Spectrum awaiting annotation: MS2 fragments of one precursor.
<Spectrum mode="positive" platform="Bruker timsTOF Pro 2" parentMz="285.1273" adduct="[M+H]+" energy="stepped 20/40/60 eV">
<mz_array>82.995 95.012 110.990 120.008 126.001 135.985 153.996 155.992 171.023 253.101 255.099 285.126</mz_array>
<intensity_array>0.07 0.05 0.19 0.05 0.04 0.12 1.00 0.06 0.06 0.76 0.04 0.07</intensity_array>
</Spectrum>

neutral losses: CH4O (methanol) to 253.101
formula: C13H20N2O3S
smiles: CCCCC(COC)NC(=O)c1cc(C(N)=O)cs1
